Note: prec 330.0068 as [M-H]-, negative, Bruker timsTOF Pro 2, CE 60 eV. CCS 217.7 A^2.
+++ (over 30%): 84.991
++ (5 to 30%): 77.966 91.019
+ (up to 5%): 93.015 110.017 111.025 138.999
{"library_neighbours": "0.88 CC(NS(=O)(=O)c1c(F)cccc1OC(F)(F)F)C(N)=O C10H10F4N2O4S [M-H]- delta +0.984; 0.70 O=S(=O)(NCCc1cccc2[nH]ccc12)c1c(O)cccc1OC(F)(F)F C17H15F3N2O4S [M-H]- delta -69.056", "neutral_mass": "331.0138", "candidate_formulas": "C10H9F4NO5S (+1.0 ppm), C13H11F2NO3S2 (-2.3 ppm), C8H9ClF3N5O2S (+7.0 ppm), C16H11ClNO3P (-7.3 ppm), C13H12Cl2FN3S (+8.4 ppm); 91 CHNOPSFCl formulas within 10 ppm", "formula": "C10H9F4NO5S", "smiles": "CC(NS(=O)(=O)c1c(F)cccc1OC(F)(F)F)C(=O)O", "name": "2-[2-fluoro-6-(trifluoromethoxy)benzenesulfonamido]propanoic acid"}
